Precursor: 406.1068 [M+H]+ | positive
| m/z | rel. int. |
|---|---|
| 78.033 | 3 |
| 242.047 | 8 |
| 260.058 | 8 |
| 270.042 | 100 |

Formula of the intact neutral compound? C21H16ClN5O2. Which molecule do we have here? 4-{2-[(4-CHLOROPHENYL)AMINO]-1H-1,3-BENZODIAZOLE-5-CARBONYL}-N-METHYLPYRIDINE-2-CARBOXAMIDE. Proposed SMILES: O=C(NC)c1cc(C(=O)c2ccc3nc(Nc4ccc(Cl)cc4)[nH]c3c2)ccn1. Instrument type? Orbitrap ID-X. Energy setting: NCE 60.
